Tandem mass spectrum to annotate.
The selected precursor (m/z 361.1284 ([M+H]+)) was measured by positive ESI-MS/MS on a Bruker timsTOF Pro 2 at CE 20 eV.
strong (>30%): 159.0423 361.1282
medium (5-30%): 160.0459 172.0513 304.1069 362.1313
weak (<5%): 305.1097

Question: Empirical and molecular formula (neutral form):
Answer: C18H15F3N4O
Question: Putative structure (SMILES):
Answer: n1c(C(=O)N(C)Cc2ccc(C(F)(F)F)cc2)cnn1-c1ccccc1
